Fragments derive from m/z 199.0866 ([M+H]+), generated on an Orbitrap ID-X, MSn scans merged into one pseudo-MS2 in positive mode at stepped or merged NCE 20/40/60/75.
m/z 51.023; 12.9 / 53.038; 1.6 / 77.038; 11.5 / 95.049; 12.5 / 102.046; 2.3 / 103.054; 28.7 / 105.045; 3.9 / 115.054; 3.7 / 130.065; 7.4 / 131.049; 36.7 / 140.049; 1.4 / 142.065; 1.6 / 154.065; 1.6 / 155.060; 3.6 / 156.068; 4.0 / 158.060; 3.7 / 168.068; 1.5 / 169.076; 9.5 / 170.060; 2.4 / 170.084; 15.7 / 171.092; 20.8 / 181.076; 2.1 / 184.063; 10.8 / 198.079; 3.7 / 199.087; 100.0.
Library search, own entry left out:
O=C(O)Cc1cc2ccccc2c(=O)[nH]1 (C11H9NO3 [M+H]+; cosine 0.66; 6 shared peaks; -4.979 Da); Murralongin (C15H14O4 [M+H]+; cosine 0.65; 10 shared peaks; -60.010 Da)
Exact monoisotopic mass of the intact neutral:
198.0793
Candidate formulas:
C12H10N2O (+0.1 ppm), C4H12ClFN6 (-1.4 ppm)
Composition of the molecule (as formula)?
C12H10N2O
What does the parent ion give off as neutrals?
CH3 (a methyl radical) to 184.063; CO (carbon monoxide) to 171.092; CH2O (formaldehyde) to 169.076
Chemotaxonomic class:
Alkaloids and derivatives / Harmala alkaloids
Biosynthetic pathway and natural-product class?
Alkaloids > Tryptophan alkaloids > Carboline alkaloids
Report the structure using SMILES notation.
Cc1[nH]ccc2c1[nH]c1cc(=O)ccc12
Compound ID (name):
Harmol
What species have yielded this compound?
Peganum harmala, Passiflora incarnata, Passiflora sexflora, among others
